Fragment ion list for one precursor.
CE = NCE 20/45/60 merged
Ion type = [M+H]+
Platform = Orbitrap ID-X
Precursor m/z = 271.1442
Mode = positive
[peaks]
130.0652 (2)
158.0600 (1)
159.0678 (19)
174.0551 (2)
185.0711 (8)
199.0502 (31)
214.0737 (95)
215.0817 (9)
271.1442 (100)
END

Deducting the [M+H]+ adduct from the precursor gives 271.1442 - 1.0073 = 270.1369 Da.
How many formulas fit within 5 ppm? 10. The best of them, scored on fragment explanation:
C7H20FN6O2P -0.1 ppm, 31%
C16H18N2O2 +0.4 ppm, 100%
C8H20ClFN6O -0.7 ppm, 87%
C9H18N8S -2.2 ppm, 7%
C11H19ClN6 +3.5 ppm, 5%
We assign C16H18N2O2, which fits the MS/MS peaks best (+0.4 ppm; RDBE = 9).
Subformula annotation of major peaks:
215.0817 C12H11N2O2+, loss of C4H8
214.0737 C12H10N2O2+, loss of C4H9
199.0502 C11H7N2O2+, loss of C5H12
185.0711 C11H9N2O+, loss of C5H10O
159.0678 C10H9NO+, loss of C6H10NO
Annotated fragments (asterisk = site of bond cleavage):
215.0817 *C1NC(=O)c2c1n(C)c1ccccc1c2=O
214.0737 *C1NC(=O)c2c1n(C)c1ccccc1c2=O
159.0678 *c1c(*)n(C)c2ccccc2c1=O
What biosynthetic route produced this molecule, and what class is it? Alkaloids / Anthranilic acid alkaloids
The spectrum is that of Quinolactacin A, C16H18N2O2, SMILES CCC(C)C1NC(=O)c2c1n(C)c1ccccc1c2=O.
